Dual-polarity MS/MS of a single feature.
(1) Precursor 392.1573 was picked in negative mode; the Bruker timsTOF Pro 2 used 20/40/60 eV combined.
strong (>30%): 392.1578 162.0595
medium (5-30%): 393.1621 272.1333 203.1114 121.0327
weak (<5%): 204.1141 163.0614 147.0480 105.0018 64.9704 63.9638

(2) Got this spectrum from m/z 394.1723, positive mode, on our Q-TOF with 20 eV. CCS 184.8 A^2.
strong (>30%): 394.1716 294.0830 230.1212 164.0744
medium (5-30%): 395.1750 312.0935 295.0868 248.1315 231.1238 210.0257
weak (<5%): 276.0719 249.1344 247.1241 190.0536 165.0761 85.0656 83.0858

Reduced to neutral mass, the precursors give 393.1646 from 392.1573 as [M-H]-, 393.1650 from 394.1723 as [M+H]+.
Formula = C17H31NO5S2
Fragments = from the [M-H]- precursor, 272.1333 C13H22NO3S-; 203.1114 C10H19O2S-; 162.0595 C6H12NO2S-; 121.0327 C4H9O2S-; 63.9638 O2S-
Name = 4-[2-(cyclohexanesulfonyl)-3-methylbutanoyl]-7-methyl-1lambda6,4-thiazepane-1,1-dione
Smiles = CC(C)C(C(=O)N1CCC(C)S(=O)(=O)CC1)S(=O)(=O)C1CCCCC1
